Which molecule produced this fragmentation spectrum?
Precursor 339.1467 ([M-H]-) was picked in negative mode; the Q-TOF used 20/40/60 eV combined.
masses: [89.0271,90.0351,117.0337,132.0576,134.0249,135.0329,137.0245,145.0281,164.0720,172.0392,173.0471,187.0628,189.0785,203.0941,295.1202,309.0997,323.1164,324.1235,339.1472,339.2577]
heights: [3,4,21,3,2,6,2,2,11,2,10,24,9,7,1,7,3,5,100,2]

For [M-H]- the neutral molecule weighs 339.1467 + 1.0073 = 340.1540.
At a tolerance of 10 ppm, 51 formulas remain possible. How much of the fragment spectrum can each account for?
C18H20N4O3 +1.3 ppm, 100%
C15H21FN4O4 -2.1 ppm, 100%
C13H21ClN8O +3.8 ppm, 100%
C12H21N8O2P +4.3 ppm, 100%
Rather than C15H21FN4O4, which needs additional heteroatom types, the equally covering C18H20N4O3 is selected (+1.3 ppm, RDBE 11).
Breaking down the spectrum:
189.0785 C9H9N4O-, loss of C9H10O2
187.0628 C9H7N4O-, loss of C9H12O2
173.0471 C8H5N4O-, loss of C10H14O2
164.0720 C9H10NO2-, loss of C9H9N3O
117.0337 C8H5O-, loss of C10H14N4O2
Assign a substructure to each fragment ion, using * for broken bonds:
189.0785 *N(CC)C(=O)c1ccc2[nH]nnc2c1
187.0628 *N(CC)C(=O)c1ccc2[nH]nnc2c1
164.0720 *N(*)Cc1ccc(OC)c(OC)c1
Formula C18H20N4O3 - structure CCN(Cc1ccc(OC)c(OC)c1)C(=O)c1ccc2[nH]nnc2c1.
